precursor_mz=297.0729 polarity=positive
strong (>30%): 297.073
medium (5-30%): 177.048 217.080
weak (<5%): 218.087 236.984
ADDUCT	[M+H]+
NEUTRAL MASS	296.0653
FORMULA	C13H16N2O2S2
SMILES	Cc1cccc2nc(N3CCC(S(C)(=O)=O)C3)sc12
INSTRUMENT	Orbitrap ID-X
COLLISION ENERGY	20% (normalized)
